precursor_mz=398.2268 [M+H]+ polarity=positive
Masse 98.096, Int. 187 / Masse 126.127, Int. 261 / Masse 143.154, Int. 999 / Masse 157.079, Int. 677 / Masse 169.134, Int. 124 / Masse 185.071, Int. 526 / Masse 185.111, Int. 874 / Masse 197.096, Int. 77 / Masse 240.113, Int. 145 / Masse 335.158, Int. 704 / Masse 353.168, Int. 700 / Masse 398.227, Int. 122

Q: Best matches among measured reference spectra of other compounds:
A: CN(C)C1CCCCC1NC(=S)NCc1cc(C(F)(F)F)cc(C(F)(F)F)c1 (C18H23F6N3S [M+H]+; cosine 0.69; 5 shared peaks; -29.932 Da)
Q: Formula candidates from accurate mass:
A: C20H32FN3O2S (-1.0 ppm), C18H26F3N7 (-1.6 ppm), C23H31N3OS (+1.9 ppm), C21H36NO2PS (-2.3 ppm), C13H29F2N9OS (+2.9 ppm); 24 CHNOPSFCl formulas within 5 ppm
Q: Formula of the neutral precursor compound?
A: C23H31N3OS
Q: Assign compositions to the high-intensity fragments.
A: 335.158 C21H23N2S+; 185.111 C9H17N2S+; 143.154 C8H19N2+
Q: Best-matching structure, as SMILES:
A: CN(C)C1CCCCC1NC(=S)NC(c1ccccc1)C(O)c1ccccc1
Q: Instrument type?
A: Orbitrap ID-X
Q: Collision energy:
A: 30% (normalized)
